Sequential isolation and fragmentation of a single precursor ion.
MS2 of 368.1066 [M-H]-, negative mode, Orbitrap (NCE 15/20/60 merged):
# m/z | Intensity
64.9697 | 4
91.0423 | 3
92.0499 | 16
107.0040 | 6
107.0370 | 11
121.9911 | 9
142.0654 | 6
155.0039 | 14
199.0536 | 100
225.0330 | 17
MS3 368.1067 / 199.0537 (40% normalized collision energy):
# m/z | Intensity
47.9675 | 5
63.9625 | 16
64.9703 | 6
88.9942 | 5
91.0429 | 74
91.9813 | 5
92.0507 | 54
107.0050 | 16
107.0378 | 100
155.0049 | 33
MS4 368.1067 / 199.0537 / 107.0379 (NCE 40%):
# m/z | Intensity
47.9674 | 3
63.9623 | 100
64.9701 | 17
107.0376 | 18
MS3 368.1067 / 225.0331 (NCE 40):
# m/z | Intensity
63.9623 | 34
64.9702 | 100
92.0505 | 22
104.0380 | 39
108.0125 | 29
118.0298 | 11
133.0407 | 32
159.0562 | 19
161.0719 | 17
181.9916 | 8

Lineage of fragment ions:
C19H18N3O3S-, minus C11H7NO gives C8H11N2O2S-
C19H18N3O3S-, minus C10H9N gives C9H9N2O3S-
Best-fit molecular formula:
C19H19N3O3S
Suggested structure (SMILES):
CCNS(=O)(=O)c1ccc(NC(=O)Nc2cccc3ccccc23)cc1
